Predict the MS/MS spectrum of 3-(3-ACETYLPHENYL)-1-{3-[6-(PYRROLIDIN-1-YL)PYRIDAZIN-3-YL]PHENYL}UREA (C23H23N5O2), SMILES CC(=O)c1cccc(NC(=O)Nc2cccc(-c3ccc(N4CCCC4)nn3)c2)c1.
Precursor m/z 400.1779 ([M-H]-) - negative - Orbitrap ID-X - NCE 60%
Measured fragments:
- +++, 30-100%: 134.0600
- ++, 5-30%: 92.0497 / 239.1282
- +, 0-5%: 41.0027 / 41.9979
